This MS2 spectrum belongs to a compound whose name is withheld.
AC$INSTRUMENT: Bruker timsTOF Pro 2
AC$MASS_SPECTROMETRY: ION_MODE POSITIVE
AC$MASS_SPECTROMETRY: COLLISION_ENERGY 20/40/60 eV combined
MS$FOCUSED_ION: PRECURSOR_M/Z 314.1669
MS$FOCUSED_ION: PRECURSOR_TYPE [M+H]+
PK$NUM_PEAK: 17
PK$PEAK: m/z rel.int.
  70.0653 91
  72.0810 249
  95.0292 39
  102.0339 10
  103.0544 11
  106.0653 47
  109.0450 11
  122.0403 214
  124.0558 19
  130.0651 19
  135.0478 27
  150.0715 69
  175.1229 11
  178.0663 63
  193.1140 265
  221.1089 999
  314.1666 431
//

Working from [M+H]+: M = 314.1669 - 1.0073 = 313.1596 Da.
Formula: C18H20FN3O, +1.9 ppm, RDBE 10 (one of 27 candidates at 10 ppm).
Product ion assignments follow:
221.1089 C12H14FN2O+, loss of C6H7N
193.1140 C11H14FN2+, loss of C7H7NO
178.0663 C10H9FNO+, loss of C8H12N2
150.0715 C9H9FN+, loss of C9H12N2O
122.0403 C7H5FN+, loss of C11H16N2O
106.0653 C7H8N+, loss of C11H13FN2O
95.0292 C6H4F+, loss of C12H17N3O
72.0810 C4H10N+, loss of C14H11FN2O
70.0653 C4H8N+, loss of C14H13FN2O; pyrrolinium (proline/pyrrolidine immonium)
Assign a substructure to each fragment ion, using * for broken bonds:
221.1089 *CN(C)C1CCN(c2ccccc2F)C1=O
178.0663 *C1CCN(c2ccccc2F)C1=O
122.0403 *CN(*)c1ccccc1F
106.0653 *CCc1ccccn1
Best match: CN(CCc1ccccn1)C1CCN(c2ccccc2F)C1=O [C18H20FN3O]
